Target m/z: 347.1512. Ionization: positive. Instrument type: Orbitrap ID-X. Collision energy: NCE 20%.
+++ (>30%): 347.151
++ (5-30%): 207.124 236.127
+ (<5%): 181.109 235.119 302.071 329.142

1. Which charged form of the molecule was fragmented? [M+H]+
2. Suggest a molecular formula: C17H19FN4O3
3. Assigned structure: Fc1ccc(OC(C)C(=O)Nc2cc(N3CCOCC3)ncn2)cc1
